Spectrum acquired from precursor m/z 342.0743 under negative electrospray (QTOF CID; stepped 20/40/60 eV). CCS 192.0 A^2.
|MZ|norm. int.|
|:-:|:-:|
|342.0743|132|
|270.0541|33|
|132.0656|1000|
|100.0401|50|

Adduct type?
[M-H]-
Best-fit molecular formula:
C15H18ClNO6
Fragmentation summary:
270.0541 C12H13ClNO4-; 132.0656 C5H10NO3-; 100.0401 C4H6NO2-
Any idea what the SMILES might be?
C1COc2cc(CC(=O)N(CCOC)CC(=O)O)cc(Cl)c2O1
Best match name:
2-[2-(8-chloro-2,3-dihydro-1,4-benzodioxin-6-yl)-N-(2-methoxyethyl)acetamido]acetic acid
